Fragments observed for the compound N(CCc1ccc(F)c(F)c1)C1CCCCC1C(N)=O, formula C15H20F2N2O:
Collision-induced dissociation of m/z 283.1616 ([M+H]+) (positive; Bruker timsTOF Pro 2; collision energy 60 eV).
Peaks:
(75.023, 17);
(91.055, 19);
(95.030, 9);
(101.039, 100);
(115.036, 20);
(121.045, 31);
(139.036, 10);
(141.052, 42)
Ion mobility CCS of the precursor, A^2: 162.4
